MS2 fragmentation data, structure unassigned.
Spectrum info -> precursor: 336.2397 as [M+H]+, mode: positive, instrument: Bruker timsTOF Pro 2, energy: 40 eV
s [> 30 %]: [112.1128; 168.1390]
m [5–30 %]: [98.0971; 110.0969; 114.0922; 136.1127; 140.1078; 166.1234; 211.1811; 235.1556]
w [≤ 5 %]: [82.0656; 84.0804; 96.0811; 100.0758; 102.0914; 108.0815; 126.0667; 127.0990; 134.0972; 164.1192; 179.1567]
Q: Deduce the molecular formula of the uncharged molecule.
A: C17H29N5O2
Q: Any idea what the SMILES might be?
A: COC1CCN(C2CCCC2N(C)Cc2nnc3n2CCOC3)C1
